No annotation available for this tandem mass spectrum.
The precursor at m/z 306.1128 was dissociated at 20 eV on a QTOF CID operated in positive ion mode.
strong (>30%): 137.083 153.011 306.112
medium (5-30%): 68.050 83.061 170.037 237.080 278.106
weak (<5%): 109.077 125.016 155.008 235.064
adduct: [M+H]+
neutral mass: 305.1043
precursor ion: C14H17ClN5O+
fragments: 170.037 C8H9ClNO+; 153.011 C8H6ClO+; 137.083 C6H9N4+; 83.061 C4H7N2+; 68.050 C4H6N+
diagnostic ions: 125.016 = chlorobenzyl
formula: C14H16ClN5O
rdbe: 9
groups: amide; secondary amine; benzene ring; pyrrolidine; aryl chloride
smiles: c1ccc(C(=O)NC2CNCC2n2ccnn2)c(Cl)c1C
